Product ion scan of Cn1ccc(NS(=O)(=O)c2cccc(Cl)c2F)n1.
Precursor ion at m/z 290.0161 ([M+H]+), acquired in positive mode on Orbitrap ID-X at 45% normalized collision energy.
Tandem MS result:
big peaks (30-100%) at m/z 96.0553,97.0631.
mid-size peaks (5-30%) at m/z 69.0444.
small peaks (0-5%) at m/z 167.9908.
